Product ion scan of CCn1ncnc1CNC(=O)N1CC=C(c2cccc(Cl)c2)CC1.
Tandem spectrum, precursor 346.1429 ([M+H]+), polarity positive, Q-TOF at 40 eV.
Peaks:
110.072  100
153.078  73
82.041  16
142.078  15
177.048  10
141.071  6
125.046  5
191.026  3
Ion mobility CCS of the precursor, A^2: 191.9
